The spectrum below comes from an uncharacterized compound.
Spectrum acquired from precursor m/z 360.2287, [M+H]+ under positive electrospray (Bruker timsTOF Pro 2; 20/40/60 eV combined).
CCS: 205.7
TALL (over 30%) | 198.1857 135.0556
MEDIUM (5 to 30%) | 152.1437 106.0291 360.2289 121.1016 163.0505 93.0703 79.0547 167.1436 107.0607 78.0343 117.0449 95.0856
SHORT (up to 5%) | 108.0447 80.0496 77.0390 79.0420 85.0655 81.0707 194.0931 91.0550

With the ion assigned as [M+H]+, the free molecule has mass 360.2287 - 1.0073 = 359.2214.
Searched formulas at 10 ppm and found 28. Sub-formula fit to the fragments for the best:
C13H29N9OS -0.4 ppm, 92%
C20H29N3O3 +1.5 ppm, 97%
C14H30N7O2P +4.4 ppm, 93%
C16H25N9O +9.0 ppm, 92%
Top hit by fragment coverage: C20H29N3O3 [+1.5 ppm, RDBE 8]
Peak-by-peak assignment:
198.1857 C12H24NO+, loss of C8H6N2O2
163.0505 C8H7N2O2+, loss of C12H23NO
152.1437 C10H18N+, loss of C10H12N2O3
135.0556 C7H7N2O+, loss of C13H23NO2
121.1016 C9H13+, loss of C11H17N3O3
106.0291 C6H4NO+, loss of C14H26N2O2
93.0703 C7H9+, loss of C13H21N3O3
Here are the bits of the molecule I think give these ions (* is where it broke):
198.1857 *N(C)C1CC(OCC)C12CCCCC2
163.0505 *C(=O)CNC(=O)c1cccnc1
152.1437 *C1CC(N(*)C)C12CCCCC2
135.0556 *CNC(=O)c1cccnc1
So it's CCOC1CC(N(C)C(=O)CNC(=O)c2cccnc2)C12CCCCC2, which fits C20H29N3O3.
